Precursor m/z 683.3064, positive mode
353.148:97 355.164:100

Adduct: [2M+Na]+
Neutral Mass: 330.1580
Formula: C18H22N2O4
Precursor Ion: C36H44N4NaO8+
Rdbe: 9
Instrument: Bruker timsTOF Pro 2
Collision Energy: 20/40/60 eV combined
Ccs: 253.3
